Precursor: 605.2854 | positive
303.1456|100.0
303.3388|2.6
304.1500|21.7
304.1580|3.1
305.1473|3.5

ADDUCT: [2M+H]+
FORMULA: C15H18N4O3
FRAGMENTS: 303.1456 C15H19N4O3+
INSTRUMENT: Bruker timsTOF Pro 2
COLLISION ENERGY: 20 eV
CCS: 237.2
